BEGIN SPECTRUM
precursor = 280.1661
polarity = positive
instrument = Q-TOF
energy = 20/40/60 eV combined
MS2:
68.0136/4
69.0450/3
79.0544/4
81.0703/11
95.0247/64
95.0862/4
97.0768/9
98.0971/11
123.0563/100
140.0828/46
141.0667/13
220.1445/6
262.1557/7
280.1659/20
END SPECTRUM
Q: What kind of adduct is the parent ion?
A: [M+H]+
Q: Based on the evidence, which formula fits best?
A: C14H21N3O3
Q: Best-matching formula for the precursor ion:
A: C14H22N3O3+
Q: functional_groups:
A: carboxylic acid; amide; pyrazole
Q: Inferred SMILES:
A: CCn1cc(C(=O)NC2(CC(=O)O)CCCCC2)cn1
